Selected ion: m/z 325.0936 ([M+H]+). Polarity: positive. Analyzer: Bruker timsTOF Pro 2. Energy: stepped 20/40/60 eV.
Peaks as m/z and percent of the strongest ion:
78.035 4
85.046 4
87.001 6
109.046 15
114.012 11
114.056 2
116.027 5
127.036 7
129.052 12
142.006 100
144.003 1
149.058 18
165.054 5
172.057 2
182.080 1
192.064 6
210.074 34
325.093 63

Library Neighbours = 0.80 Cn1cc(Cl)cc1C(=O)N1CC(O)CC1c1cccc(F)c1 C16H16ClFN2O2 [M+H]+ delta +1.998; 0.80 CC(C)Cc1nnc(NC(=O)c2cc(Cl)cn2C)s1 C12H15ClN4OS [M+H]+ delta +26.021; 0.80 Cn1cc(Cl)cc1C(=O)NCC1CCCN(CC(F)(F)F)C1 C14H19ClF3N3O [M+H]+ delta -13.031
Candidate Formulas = C10H17ClF4N2O3 (-0.2 ppm), C10H18Cl2N6O2 (-1.6 ppm), C13H16ClF3N2O2 (+3.3 ppm), C11H18FN2O6P (-7.2 ppm), C15H15F2N2O2P (+7.4 ppm); 73 CHNOPSFCl formulas within 10 ppm
Formula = C13H16ClF3N2O2
Fragments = 210.074 C8H11F3NO2+, 149.058 C7H8F3+, 129.052 C4H8F3O+, 127.036 C4H6F3O+, 109.046 C4H7F2O+
Smiles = C1CCN(C(=O)c2cc(Cl)cn2C)C(C(O)C(F)(F)F)C1
Name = 1-[1-(4-chloro-1-methyl-1H-pyrrole-2-carbonyl)piperidin-2-yl]-2,2,2-trifluoroethan-1-ol
